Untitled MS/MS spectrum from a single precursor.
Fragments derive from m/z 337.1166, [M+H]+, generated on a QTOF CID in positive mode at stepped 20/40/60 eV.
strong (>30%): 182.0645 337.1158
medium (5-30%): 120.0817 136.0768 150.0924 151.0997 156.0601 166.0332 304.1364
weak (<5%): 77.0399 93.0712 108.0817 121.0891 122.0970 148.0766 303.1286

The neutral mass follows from [M+H]+ as 337.1166 - 1.0073 = 336.1093 Da.
formula_candidates=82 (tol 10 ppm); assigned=C15H20N4OS2; error=+4.4 ppm; rdbe=8
Candidate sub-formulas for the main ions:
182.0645 C9H12NOS+, loss of C6H9N3S
166.0332 C8H8NOS+, loss of C7H13N3S
156.0601 C6H10N3S+, loss of C9H11NOS
150.0924 C9H12NO+, loss of C6H9N3S2
136.0768 C8H10NO+, loss of C7H11N3S2
Likely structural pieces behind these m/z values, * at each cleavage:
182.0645 *SCc1ncc(C)c(OC)c1C
156.0601 *c1nnc(N2CCCC2)s1
150.0924 *Cc1ncc(C)c(OC)c1C
136.0768 *c1ncc(C)c(OC)c1C
Everything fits c1(C)cnc(CSc2nnc(N3CCCC3)s2)c(C)c1OC, a C15H20N4OS2 molecule.
